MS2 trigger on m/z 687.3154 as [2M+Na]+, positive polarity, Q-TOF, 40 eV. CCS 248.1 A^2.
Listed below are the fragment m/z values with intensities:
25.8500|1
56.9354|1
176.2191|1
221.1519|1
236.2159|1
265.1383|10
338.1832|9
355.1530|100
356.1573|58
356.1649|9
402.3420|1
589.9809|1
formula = C20H20N4O
